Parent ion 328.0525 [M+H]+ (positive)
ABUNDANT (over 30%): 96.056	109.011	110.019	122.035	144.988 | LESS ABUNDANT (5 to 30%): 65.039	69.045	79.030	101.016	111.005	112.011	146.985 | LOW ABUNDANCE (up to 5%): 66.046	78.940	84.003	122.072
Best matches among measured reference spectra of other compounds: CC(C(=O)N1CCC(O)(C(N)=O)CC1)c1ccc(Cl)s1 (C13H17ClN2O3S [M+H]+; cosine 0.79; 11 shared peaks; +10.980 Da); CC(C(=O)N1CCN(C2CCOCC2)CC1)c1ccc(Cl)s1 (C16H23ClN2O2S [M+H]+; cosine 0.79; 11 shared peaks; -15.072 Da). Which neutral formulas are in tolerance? C7H17F3N3O2PS2 (+0.1 ppm), C11H13N5O3S2 (-2.3 ppm), C13H14ClN3O3S (+2.4 ppm), C9H7F2N9OS (-3.1 ppm); 94 CHNOPSFCl formulas within 10 ppm. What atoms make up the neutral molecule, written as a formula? C13H14ClN3O3S. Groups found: ester; amide; methoxy; thiophene; pyrazole; aryl chloride. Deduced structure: COC(=O)Cn1ccc(NC(=O)C(C)c2ccc(Cl)s2)n1. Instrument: Bruker timsTOF Pro 2. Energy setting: 60 eV. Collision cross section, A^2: 175.5.
